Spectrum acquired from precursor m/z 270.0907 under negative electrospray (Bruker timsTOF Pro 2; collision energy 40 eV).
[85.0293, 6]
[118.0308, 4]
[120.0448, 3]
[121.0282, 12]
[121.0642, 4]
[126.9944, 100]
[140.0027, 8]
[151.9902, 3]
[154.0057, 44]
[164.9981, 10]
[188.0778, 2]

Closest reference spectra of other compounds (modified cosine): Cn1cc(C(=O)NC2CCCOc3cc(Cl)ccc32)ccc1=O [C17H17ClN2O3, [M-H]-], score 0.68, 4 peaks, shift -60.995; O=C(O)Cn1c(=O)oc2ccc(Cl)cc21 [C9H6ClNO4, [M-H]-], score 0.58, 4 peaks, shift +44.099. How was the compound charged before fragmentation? [M-H]-. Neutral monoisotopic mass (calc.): 271.0975. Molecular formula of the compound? C13H18ClNO3. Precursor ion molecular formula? C13H17ClNO3-. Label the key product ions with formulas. 164.9981 C8H4ClNO-, 154.0057 C7H5ClNO-, 140.0027 C7H5ClO-, 126.9944 C6H4ClO-, 121.0642 C8H9O-, 118.0308 C7H4NO-, 85.0293 C4H5O2-. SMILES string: CCOc1ccc(CNC(=O)C(C)(C)O)cc1Cl.
